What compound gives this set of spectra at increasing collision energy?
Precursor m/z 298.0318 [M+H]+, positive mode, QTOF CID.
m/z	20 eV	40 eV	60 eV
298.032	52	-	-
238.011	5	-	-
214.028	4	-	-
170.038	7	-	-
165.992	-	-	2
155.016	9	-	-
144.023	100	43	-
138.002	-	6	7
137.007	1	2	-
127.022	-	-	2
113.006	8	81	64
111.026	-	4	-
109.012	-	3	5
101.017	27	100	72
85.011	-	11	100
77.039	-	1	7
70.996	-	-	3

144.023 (C4H6N3OS+) is most intense at low collision energy but is overtaken by 85.011 (C4H5S+) at high collision energy.
formula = C11H11N3O3S2
smiles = s1cccc1C(CC(=O)O)NC(=O)c1snnc1C
